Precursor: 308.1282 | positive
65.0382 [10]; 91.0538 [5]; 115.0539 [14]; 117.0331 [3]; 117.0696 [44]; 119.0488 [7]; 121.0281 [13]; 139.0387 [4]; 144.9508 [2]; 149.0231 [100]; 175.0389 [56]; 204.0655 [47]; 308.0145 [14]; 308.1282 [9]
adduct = [M+H-H2O]+
neutral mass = 325.1314
candidate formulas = C19H19NO4 (+0.2 ppm), C14H20ClN5O2 (+2.9 ppm), C16H20FNO5 (-3.3 ppm), C13H20N5O3P (+3.4 ppm), C20H15N5 (-3.9 ppm); 23 CHNOPSFCl formulas within 5 ppm
formula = C19H19NO4
precursor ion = C19H18NO3+
diagnostic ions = 91.0538 = benzyl/tropylium
smiles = o1c(C(=O)NCCC(O)c2ccccc2)cc2cccc(OC)c12
instrument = Orbitrap ID-X
collision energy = NCE 15/20/60 merged
